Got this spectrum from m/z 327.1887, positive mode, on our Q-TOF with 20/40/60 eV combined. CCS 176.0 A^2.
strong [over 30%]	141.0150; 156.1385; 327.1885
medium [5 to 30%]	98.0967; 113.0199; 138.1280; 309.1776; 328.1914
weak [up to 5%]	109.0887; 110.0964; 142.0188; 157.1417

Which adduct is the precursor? [M+H]+. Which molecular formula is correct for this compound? C17H24F2N2O2. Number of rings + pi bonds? 6. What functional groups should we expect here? amide; alcohol; tertiary amine; benzene ring; piperidine; aryl fluoride. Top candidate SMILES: N(C)(CC1CCN(CC(C)O)CC1)C(=O)c1cc(F)cc(F)c1.
